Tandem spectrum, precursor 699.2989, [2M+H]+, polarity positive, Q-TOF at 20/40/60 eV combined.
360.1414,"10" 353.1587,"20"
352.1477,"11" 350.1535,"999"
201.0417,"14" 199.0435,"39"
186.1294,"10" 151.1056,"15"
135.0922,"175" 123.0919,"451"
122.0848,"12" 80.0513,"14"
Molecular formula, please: C17H23N3O3S
Give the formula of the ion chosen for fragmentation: C34H47N6O6S2+
Inferred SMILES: CCOc1ccc(S(=O)(=O)NCc2cnn3c2CCCC3)cc1C
